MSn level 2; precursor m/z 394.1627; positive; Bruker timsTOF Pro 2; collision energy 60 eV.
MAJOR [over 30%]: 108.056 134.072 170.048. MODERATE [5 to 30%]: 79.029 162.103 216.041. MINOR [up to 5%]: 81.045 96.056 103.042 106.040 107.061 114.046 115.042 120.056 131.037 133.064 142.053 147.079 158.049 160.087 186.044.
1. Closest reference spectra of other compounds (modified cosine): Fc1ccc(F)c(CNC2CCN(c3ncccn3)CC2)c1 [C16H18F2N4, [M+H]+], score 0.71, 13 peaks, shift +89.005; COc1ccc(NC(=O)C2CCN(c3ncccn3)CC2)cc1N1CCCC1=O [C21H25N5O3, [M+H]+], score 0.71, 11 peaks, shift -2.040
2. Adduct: [M+H]+
3. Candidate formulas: C13H24ClF4N5O2 (-0.1 ppm), C19H19N7O3 (+1.2 ppm), C15H27N3O7S (-3.9 ppm), C24H19N5O (-9.0 ppm); 112 CHNOPSFCl formulas within 10 ppm
4. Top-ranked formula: C19H19N7O3
5. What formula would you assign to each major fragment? 216.041 C10H6N3O3+, 162.103 C9H12N3+, 142.053 C9H6N2+, 134.072 C7H8N3+, 108.056 C5H6N3+, 79.029 C4H3N2+
6. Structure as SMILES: O=C(NC1CCN(c2ncccn2)CC1)c1cnn(-c2ccc([N+](=O)[O-])cc2)c1
